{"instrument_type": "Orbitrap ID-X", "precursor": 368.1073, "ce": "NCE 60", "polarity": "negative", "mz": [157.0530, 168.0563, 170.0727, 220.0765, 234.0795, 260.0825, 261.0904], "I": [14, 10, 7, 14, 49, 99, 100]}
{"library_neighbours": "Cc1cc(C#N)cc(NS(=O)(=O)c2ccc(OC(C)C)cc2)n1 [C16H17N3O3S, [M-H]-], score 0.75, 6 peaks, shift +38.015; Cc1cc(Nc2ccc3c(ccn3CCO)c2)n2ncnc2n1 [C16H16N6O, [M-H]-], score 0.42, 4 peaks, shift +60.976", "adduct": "[M-H]-", "neutral_mass": "369.1147", "formula": "C19H19N3O3S", "fragments": "170.0727 C10H8N3-; 168.0563 C10H6N3-", "smiles": "n1cccc(-c2cccc(NS(=O)(=O)c3ccc(OCCC)cc3)n2)c1"}
